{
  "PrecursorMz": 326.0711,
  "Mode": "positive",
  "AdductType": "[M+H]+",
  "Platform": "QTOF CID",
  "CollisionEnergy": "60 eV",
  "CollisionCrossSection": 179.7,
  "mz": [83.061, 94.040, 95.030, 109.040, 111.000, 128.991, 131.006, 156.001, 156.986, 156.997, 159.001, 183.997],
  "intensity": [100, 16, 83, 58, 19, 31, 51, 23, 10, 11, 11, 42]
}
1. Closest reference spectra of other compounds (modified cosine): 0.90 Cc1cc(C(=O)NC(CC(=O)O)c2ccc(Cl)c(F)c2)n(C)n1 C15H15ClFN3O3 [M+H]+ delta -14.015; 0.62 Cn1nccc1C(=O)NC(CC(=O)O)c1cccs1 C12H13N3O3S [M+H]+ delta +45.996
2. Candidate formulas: C9H16ClF4N3OS (-0.2 ppm), C7H19Cl2FN5O2P (+0.2 ppm), C14H13ClFN3O3 (+2.7 ppm), C15H8FN5O3 (+8.3 ppm); 83 CHNOPSFCl formulas within 10 ppm
3. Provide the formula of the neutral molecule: C14H13ClFN3O3
4. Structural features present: carboxylic acid, amide, benzene ring, pyrazole, aryl fluoride, aryl chloride
5. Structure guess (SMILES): Cn1nccc1C(=O)NC(CC(=O)O)c1ccc(Cl)c(F)c1
6. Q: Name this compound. 3-(4-chloro-3-fluorophenyl)-3-[(1-methyl-1H-pyrazol-5-yl)formamido]propanoic acid
